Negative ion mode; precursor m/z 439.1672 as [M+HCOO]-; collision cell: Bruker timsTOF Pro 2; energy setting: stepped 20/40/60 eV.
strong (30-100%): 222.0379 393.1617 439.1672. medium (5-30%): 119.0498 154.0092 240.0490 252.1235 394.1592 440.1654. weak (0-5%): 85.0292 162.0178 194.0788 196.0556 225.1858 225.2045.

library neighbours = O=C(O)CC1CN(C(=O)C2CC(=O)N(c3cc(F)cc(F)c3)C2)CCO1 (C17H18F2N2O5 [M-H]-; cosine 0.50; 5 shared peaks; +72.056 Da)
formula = C20H24F2N2O4
precursor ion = C21H25F2N2O6-
fragments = 393.1617 C20H23F2N2O4-; 252.1235 C13H18NO4-; 222.0379 C11H6F2NO2-; 119.0498 C8H7O-
rdbe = 9
smiles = CCC1CN(C(=O)C2CC(=O)N(c3cc(F)cc(F)c3)C2)CC2(CCOC2)O1
